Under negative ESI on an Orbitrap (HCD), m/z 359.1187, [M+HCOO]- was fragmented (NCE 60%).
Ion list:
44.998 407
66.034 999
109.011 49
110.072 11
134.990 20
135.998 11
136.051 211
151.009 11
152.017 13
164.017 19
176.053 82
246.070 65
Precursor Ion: C17H19N4O3S-
Fragments: 246.070 C12H12N3OS-, 109.011 C6H5S-, 66.034 C4H4N-
Formula: C16H18N4OS
Rdbe: 10
Groups: amide; thiophene; pyrazole
Smiles: C(CC(=O)Nc1c(C)n[nH]c1C)(c1ccsc1)n1cccc1
Name: EiM08-39301
